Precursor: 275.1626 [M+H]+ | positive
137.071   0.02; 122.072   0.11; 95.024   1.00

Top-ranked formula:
C13H18N6O
Rings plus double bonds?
8
Predicted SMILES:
CCCn1nccc1C(=O)NC1CCCn2ncnc21
Instrument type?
Bruker timsTOF Pro 2
Which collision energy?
60 eV
CCS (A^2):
166.9
